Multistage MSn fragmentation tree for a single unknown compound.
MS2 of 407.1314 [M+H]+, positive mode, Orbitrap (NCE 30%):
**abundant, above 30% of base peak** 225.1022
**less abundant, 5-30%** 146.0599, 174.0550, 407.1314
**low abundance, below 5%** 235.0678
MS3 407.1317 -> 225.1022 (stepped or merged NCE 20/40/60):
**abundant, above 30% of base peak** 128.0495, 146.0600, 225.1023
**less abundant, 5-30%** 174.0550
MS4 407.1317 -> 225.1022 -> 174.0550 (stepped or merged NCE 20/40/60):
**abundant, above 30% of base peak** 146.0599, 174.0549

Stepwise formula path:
C22H17F2N4O2+ -(C8H4F2N2O)-> C14H13N2O+
Formula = C22H16F2N4O2
Smiles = c1(F)cc(F)ccc1-c1noc(C2CCCN2C(=O)c2nccc3ccccc23)n1
Name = 1-{2-[3-(2,4-DIFLUOROPHENYL)-1,2,4-OXADIAZOL-5-YL]PYRROLIDINE-1-CARBONYL}ISOQUINOLINE
